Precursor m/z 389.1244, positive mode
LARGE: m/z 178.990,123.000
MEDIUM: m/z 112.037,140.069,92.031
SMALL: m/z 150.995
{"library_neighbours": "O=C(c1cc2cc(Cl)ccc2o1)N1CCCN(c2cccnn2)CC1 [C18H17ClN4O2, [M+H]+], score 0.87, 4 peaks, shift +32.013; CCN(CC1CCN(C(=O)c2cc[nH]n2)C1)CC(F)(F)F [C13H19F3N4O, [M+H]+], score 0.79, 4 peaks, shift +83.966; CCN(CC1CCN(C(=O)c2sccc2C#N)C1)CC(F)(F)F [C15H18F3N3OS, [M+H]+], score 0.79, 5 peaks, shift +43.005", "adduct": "[M+H]+", "neutral_mass": "388.1165", "candidate_formulas": "C21H22ClFN2S (-1.3 ppm), C18H20ClF3N2O2 (+1.5 ppm), C11H17FN10O3S (-4.8 ppm), C19H15F3N4O2 (+6.2 ppm), C17H28Cl2F2OS (-9.0 ppm); 153 CHNOPSFCl formulas within 10 ppm", "formula": "C18H20ClF3N2O2", "precursor_ion": "C18H21ClF3N2O2+", "rdbe": "8", "smiles": "CCN(CC1CCN(C(=O)c2cc3cc(Cl)ccc3o2)C1)CC(F)(F)F", "instrument": "Bruker timsTOF Pro 2", "collision_energy": "60 eV", "ccs": "185.9"}
